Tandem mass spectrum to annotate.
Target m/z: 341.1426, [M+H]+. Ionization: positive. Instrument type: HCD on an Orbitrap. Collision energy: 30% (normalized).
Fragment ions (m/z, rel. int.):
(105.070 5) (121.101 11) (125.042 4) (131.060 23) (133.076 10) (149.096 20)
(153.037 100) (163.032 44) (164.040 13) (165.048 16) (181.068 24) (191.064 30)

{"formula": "C18H20N4OS", "groups": "thioether; benzene ring", "smiles": "Cc1ccc(-n2nnnc2SCCOc2ccc(C)c(C)c2)cc1", "name": "5-{[2-(3,4-dimethylphenoxy)ethyl]sulfanyl}-1-(4-methylphenyl)-1H-tetraazole"}
